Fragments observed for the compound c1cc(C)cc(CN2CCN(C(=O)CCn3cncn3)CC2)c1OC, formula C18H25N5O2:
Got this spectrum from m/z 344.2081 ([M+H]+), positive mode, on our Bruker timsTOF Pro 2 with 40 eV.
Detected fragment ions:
77.039:5[C6H5+] 79.055:9[C6H7+] 103.055:7[C8H7+] 105.071:100[C8H9+] 107.086:11[C8H11+] 135.081:79[C9H11O+]
CCS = 180.4
